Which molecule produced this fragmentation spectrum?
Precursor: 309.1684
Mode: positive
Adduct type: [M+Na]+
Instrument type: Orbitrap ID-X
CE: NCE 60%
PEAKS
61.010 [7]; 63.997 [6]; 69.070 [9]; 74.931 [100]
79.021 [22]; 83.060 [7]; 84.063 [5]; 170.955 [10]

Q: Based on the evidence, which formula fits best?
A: C16H22N4O
Q: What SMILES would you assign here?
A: CCC(C)(C)c1ccc(C(=O)Nc2nc(C)n(C)n2)cc1
